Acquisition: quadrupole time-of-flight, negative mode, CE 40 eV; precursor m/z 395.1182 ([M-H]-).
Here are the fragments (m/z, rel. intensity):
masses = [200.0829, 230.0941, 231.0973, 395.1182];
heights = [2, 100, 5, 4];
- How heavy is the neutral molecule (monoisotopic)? 396.1256
- Which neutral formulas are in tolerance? C20H20N4O3S (-0.3 ppm), C10H24ClF2N6O4P (+0.4 ppm), C16H19F2N6O2P (-5.2 ppm), C24H22ClFO2 (-9.5 ppm); 172 CHNOPSFCl formulas within 10 ppm
- Best-fit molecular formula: C20H20N4O3S
- SMILES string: COc1cccc(-c2nsc(NC(=O)c3ccccc3N3CCOCC3)n2)c1
